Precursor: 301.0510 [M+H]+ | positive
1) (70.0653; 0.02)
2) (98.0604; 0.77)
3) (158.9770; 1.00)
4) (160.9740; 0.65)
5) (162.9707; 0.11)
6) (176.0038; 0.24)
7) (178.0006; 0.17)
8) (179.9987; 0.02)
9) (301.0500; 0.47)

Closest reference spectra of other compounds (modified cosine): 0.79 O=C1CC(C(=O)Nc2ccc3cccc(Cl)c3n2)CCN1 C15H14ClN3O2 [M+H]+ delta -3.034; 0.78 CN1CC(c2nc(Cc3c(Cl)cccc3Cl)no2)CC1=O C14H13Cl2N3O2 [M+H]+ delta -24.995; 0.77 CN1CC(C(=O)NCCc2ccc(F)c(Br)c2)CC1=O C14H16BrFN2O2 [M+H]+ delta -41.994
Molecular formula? C13H14Cl2N2O2
Unsaturation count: 7
Proposed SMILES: O=C1CCCC(C(=O)NCc2ccc(Cl)cc2Cl)N1
MS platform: Bruker timsTOF Pro 2
Which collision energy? 20 eV
CCS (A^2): 173.4
